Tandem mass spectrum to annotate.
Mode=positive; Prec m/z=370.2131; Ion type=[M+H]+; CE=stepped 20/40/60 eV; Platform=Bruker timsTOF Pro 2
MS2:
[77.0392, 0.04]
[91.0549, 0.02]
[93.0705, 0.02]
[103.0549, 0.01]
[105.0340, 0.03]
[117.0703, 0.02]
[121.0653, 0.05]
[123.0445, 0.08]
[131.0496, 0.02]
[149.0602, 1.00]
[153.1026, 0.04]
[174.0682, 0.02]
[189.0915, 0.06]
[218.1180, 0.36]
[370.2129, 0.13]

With [M+H]+ as the ion type, we get M = 370.2131 - 1.0073 = 369.2058.
Mass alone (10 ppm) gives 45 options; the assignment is C21H27N3O3, error +1.6 ppm, RDBE 10.
Reading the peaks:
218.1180 C13H16NO2+, loss of C8H12N2O
189.0915 C12H13O2+, loss of C9H15N3O
153.1026 C8H13N2O+, loss of C13H15NO2
149.0602 C9H9O2+, loss of C12H19N3O
123.0445 C7H7O2+, loss of C14H21N3O
121.0653 C8H9O+, loss of C13H19N3O2
77.0392 C6H5+, loss of C15H23N3O3; phenyl
Candidate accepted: CN(C)Cc1cc(OC2CCN(Cc3ccc4c(c3)OCCO4)C2)ccn1, C21H27N3O3.
